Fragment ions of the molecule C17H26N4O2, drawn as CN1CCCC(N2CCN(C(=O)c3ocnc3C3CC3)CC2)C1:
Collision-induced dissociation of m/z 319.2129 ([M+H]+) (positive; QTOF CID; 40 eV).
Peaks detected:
(70.0656; 10)|(96.0808; 3)|(98.0605; 22)|(98.0968; 100)|(126.0557; 3)
